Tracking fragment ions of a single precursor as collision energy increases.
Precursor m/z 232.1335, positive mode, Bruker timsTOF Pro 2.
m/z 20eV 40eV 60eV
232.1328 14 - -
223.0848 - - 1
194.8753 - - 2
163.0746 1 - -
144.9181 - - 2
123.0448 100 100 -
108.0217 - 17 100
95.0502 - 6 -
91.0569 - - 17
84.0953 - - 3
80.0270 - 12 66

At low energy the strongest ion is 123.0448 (C7H7O2+), but at high energy 108.0217 (C6H4O2+) outgrows it.
What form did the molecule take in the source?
[M+H-H2O]+
Deduce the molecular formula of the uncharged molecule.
C14H19NO3
Structural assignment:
CCc1occc1C(=O)N1CCC(O)(C2CC2)C1
